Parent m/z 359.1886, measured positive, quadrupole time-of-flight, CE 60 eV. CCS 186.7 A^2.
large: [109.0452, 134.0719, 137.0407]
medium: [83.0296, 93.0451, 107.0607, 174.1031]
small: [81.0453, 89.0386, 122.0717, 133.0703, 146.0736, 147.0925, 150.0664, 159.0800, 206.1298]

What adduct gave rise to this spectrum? [M+H]+. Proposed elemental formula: C19H23FN4O2. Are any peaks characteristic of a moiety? 109.0452 = fluorobenzyl. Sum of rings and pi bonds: 10. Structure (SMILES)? COC1CC(CNC(=O)c2cc(F)ccc2C)N(c2cc(C)ncn2)C1. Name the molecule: 5-fluoro-N-{[(2S,4S)-4-methoxy-1-(6-methylpyrimidin-4-yl)pyrrolidin-2-yl]methyl}-2-methylbenzamide.
